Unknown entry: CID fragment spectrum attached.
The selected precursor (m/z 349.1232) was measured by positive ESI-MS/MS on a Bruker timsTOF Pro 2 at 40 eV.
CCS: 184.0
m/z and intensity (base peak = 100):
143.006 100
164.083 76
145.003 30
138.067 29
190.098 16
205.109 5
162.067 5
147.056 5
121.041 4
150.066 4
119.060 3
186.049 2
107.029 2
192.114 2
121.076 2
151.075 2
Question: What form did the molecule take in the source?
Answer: [M+H]+
Question: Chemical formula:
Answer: C17H18ClFN4O
Question: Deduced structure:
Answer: NC(=O)c1ccnc(N2CCN(Cc3ccc(F)cc3Cl)CC2)c1
